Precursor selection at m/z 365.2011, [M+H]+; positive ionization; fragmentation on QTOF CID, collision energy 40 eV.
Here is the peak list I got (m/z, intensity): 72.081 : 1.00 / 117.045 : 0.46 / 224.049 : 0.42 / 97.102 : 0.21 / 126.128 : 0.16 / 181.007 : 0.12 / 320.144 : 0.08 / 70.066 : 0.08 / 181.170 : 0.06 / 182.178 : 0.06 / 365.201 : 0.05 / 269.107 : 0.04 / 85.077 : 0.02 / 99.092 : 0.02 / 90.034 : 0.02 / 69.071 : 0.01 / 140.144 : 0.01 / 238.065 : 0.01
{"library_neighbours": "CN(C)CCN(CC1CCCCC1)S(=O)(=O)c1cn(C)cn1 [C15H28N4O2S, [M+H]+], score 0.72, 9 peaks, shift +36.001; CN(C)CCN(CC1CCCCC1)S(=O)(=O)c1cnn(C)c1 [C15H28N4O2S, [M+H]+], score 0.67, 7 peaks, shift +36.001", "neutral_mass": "364.1933", "formula": "C18H28N4O2S", "fragments": "320.144 C16H22N3O2S+; 224.049 C9H10N3O2S+; 181.007 C7H5N2O2S+; 126.128 C8H16N+; 117.045 C7H5N2+; 97.102 C7H13+; 72.081 C4H10N+; 70.066 C4H8N+", "neutral_losses": "C2H7N (dimethylamine or ethylamine) to 320.144", "rdbe": "7", "smiles": "Cc1ncc(S(=O)(=O)N(CCN(C)C)CC2CCCCC2)cc1C#N"}
